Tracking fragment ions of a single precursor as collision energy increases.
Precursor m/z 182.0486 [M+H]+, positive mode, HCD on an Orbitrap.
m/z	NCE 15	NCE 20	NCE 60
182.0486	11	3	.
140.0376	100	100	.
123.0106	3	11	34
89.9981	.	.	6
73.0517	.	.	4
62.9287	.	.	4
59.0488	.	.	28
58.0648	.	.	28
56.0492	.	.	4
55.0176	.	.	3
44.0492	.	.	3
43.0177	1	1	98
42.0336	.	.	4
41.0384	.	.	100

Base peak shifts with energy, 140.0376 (C3H10NO3S+) first, then 41.0384 (C3H5+) at the top of the ramp.
- Main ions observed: 140.0376 C3H10NO3S+, 123.0106 C3H7O3S+, 58.0648 C3H8N+, 43.0177 C2H3O+, 41.0384 C3H5+
- What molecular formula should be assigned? C5H11NO4S
- Which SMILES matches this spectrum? CC(=O)NCCCS(=O)(=O)O
- Compound: Acamprosate
